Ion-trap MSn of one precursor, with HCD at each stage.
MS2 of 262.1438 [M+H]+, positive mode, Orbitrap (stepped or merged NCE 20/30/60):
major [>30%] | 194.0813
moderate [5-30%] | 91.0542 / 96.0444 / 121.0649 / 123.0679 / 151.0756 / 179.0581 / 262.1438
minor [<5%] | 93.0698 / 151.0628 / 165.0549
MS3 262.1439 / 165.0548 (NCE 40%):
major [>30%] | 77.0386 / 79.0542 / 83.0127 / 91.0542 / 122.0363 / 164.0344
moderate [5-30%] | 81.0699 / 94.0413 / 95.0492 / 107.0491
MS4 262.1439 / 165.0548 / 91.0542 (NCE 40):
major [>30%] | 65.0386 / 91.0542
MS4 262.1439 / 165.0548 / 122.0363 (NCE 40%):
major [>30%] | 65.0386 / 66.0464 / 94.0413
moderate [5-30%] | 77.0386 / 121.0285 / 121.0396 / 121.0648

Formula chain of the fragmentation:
C15H20NO3+, minus C6H11N gives C9H9O3+, minus C2H2O3 gives C7H7+
C15H20NO3+, minus C6H11N gives C9H9O3+, minus C2H3O gives C7H6O2+
{"formula": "C15H19NO3", "name": "Zinnimidine", "smiles": "COc1c(C)c(OCC=C(C)C)cc2c1CNC2=O", "main_genus": "Alternaria"}
